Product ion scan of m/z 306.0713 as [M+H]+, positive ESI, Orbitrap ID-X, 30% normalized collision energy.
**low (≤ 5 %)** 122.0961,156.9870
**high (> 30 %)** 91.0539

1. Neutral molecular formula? C16H16ClNOS
2. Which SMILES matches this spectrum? CN(Cc1ccccc1)C(=O)CSc1ccc(Cl)cc1
